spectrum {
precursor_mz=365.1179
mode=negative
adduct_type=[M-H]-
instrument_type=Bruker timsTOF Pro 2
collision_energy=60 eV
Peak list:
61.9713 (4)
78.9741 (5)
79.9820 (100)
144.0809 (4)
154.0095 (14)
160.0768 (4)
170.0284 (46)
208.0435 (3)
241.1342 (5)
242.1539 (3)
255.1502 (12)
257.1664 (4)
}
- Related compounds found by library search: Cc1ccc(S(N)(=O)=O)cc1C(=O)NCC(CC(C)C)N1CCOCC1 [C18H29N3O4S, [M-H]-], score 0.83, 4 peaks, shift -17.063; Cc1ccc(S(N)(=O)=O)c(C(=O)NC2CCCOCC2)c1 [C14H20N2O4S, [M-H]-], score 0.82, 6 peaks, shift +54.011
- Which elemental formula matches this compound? C17H22N2O5S
- Annotate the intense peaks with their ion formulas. 242.1539 C16H20NO-; 170.0284 C7H8NO2S-; 160.0768 C10H10NO-; 154.0095 C7H6O2S-; 79.9820 H2NO2S-; 78.9741 HNO2S-; 61.9713 NOS-
- Groups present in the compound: carboxylic acid; amide; sulfonamide; benzene ring; pyrrolidine
- Structure, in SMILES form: Cc1cc(C(=O)N2C(C(=O)O)CC3CCCCC32)ccc1S(N)(=O)=O
